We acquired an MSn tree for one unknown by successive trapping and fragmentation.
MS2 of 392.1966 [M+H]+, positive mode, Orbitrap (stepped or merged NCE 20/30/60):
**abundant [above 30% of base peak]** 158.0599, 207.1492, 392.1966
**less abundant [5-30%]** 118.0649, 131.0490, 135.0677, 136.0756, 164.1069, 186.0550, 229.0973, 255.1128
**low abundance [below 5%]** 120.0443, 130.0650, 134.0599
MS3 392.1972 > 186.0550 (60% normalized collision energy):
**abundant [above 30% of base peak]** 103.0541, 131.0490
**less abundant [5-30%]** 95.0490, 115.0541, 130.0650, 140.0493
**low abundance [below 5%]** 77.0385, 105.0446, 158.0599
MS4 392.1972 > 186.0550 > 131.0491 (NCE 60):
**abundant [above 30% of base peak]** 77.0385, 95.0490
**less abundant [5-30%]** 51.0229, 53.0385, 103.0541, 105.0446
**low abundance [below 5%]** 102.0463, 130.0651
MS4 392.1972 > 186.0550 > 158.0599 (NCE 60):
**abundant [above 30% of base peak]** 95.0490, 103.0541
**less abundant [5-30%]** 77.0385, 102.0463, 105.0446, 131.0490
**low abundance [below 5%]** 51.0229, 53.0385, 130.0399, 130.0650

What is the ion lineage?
C23H26N3O3+ -(C12H18N2O)-> C11H8NO2+ -(C2HNO)-> C9H7O+
C23H26N3O3+ -(C12H18N2O)-> C11H8NO2+ -(CO)-> C10H8NO+
FORMULA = C23H25N3O3
SMILES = C1CN(c2ccccc2OCC)CCN1C(=O)Cc1cc2ccccc2c(=O)[nH]1
